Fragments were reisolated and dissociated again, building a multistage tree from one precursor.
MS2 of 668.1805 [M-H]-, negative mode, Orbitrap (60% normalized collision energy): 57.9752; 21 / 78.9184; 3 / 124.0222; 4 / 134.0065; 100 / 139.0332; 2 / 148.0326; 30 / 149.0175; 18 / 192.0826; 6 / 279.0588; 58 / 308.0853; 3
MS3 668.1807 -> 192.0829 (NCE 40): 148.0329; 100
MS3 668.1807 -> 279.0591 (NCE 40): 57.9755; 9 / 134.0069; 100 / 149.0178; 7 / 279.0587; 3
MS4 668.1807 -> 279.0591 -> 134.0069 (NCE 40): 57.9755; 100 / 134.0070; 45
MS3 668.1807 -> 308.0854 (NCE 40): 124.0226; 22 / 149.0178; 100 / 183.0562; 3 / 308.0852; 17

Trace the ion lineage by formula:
C35H31FN5O4S2- -(C24H20N4O3S2)-> C11H11FNO-
{"formula": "C35H32FN5O4S2", "smiles": "CN(C)CC#Cc1ccc(OCCCc2sc(N3CCc4cccc(C(=O)Nc5nc6ccccc6s5)c4C3)nc2C(=O)O)c(F)c1"}
